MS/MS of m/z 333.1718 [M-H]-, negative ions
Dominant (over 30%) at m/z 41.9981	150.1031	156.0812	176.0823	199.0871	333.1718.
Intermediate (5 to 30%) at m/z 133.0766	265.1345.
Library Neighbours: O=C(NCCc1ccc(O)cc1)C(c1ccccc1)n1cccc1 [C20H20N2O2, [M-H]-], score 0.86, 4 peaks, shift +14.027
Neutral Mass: 334.1794
Formula: C20H22N4O
Fragments: 199.0871 C12H11N2O-; 176.0823 C9H10N3O-; 156.0812 C11H10N-; 150.1031 C8H12N3-; 41.9981 CNO-
Smiles: n1cc[nH]c1C1CCCCN1C(=O)c1ccc(Cc2ccccc2)[nH]1
Instrument: Orbitrap ID-X
Collision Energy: NCE 30%
